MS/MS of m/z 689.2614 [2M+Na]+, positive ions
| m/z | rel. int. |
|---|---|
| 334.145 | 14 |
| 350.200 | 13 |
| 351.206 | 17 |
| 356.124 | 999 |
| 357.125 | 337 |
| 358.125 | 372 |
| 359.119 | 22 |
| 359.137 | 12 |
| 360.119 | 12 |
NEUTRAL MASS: 333.1356
FORMULA: C16H20ClN5O
PRECURSOR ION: C32H40Cl2N10NaO2+
INSTRUMENT: Bruker timsTOF Pro 2
COLLISION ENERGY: 20 eV
CCS: 250.1
